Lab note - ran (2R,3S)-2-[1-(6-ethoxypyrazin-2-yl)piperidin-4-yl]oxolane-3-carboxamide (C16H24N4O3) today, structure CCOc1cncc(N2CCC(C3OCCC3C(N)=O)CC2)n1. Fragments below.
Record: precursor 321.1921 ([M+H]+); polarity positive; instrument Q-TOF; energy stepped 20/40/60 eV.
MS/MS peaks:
dominant (>30%): 321.193. intermediate (5-30%): 124.051; 152.082; 304.166. minor (<5%): 79.055; 91.055; 95.024; 106.041; 152.108; 170.118; 190.098; 276.135; 293.162.
